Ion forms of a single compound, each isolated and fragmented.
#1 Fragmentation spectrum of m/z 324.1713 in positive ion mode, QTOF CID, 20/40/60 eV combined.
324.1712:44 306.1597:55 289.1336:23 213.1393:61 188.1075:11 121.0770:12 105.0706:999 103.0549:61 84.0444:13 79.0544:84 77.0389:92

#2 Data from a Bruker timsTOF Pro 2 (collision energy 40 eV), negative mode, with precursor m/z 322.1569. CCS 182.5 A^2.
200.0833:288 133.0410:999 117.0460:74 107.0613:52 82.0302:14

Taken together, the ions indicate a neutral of 323.1640 from 324.1713 as [M+H]+, 323.1642 from 322.1569 as [M-H]-.
Which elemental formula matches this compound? C19H21N3O2
For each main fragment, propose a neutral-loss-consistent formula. from the [M-H]- precursor, 200.0833 C11H10N3O-, 133.0410 C7H5N2O-, 117.0460 C7H5N2-, 107.0613 C6H7N2-
Identify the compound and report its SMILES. Cc1ccccc1CNc1ccccc1NC(=O)C1CCC(=O)N1
